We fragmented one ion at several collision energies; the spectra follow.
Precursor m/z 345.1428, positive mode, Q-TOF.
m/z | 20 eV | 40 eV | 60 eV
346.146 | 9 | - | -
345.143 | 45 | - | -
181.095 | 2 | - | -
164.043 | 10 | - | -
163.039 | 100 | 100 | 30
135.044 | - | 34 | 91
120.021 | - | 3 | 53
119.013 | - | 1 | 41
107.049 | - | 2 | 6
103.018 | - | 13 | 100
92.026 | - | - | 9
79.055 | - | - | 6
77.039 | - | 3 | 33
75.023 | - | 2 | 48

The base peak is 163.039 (C9H7O3+) when the collision energy is low and 103.018 (C7H3O+) when it is high.
Question: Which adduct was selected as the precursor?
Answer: [M+H]+
Question: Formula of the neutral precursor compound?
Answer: C16H19F3N2O3
Question: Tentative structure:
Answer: COC(=O)c1ccc(C(=O)N2CCN(C(C)C(F)(F)F)CC2)cc1
